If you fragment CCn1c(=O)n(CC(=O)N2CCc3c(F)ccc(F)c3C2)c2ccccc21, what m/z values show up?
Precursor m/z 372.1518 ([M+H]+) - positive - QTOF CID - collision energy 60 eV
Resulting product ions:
92.0501 [6]  119.0609 [100]  132.0701 [2]  147.0558 [41]  147.0924 [9]  175.0872 [64]
